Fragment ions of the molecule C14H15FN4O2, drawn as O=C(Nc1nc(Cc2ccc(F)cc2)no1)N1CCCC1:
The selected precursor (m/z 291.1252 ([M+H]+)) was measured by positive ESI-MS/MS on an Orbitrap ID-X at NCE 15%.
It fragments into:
109.0448:100 = C7H6F+ / 151.0667:66 = C8H8FN2+ / 98.0600:39 = C5H8NO+ / 291.1258:27 = C14H16FN4O2+ / 141.0659:21 / 115.0866:20 = C5H11N2O+ / 177.0461:17 = C9H6FN2O+ / 97.0760:11 = C5H9N2+ / 220.0520:7 = C10H7FN3O2+ / 72.0807:7 = C4H10N+
